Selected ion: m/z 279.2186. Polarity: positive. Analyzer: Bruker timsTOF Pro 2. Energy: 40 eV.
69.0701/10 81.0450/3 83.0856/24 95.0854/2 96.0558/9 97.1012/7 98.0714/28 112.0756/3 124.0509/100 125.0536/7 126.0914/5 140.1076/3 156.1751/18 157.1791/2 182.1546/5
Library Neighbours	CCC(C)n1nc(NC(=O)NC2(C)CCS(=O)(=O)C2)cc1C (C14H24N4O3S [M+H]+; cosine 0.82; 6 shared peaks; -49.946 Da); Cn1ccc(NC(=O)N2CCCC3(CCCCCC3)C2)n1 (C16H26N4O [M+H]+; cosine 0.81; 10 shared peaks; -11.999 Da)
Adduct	[M+H]+
Formula	C15H26N4O
Smiles	CC(C)CC1CCCCCN1C(=O)Nc1ccn(C)n1
